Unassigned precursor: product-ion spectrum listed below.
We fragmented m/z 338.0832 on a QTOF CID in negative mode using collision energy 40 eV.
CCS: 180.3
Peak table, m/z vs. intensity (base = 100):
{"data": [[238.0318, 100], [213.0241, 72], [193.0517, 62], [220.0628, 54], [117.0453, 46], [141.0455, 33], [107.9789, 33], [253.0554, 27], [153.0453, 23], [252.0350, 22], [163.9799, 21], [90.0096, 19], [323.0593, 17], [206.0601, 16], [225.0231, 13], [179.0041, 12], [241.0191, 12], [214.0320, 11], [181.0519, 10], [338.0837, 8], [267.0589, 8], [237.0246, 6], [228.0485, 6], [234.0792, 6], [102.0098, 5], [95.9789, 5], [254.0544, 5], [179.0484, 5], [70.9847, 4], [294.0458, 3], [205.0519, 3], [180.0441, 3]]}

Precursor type [M-H]-; M(neutral) = 338.0832 + 1.0073 = 339.0905 Da.
85 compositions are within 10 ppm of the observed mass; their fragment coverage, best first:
C15H13N7OS +0.7 ppm, 90%
C12H14FN7O2S -2.6 ppm, 86%
C11H18FN3O6S +1.3 ppm, 82%
C10H16F2N5O4P -0.9 ppm, 81%
best_formula=C15H13N7OS ppm_error=+0.7 rdbe=13
Fragment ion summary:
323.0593 C14H9N7OS-, loss of a methyl radical (CH3)
213.0241 C10H5N4S-, loss of C5H7N3O
193.0517 C11H5N4-, loss of C4H7N3OS
153.0453 C10H5N2-, loss of C5H7N5OS
90.0096 C4N3-, loss of C11H12N4OS
Rough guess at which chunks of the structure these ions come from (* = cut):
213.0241 *Nc1c(C#N)c(S*)nn1-c1ccccc1
The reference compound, CSc1nn(-c2ccccc2)c(NC(=O)c2cnnn2C)c1C#N, has the formula C15H13N7OS.
